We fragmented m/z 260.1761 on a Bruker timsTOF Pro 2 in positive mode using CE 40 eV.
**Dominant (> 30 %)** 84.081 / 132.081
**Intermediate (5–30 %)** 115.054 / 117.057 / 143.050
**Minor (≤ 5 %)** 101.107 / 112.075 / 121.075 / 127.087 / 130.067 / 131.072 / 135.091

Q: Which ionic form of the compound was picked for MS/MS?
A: [M+H]+
Q: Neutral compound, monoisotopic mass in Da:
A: 259.1685
Q: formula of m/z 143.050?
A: C10H7O+
Q: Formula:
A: C15H21N3O
Q: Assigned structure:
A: NC1CCCN(C(=O)C2(N)Cc3ccccc3C2)C1
